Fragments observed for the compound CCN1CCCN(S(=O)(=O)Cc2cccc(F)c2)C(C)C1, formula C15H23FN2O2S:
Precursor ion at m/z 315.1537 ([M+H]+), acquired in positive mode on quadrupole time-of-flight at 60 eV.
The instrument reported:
#m/z	Int. (%)
83.030	22
84.081	3
86.097	7
89.039	2
109.046	100
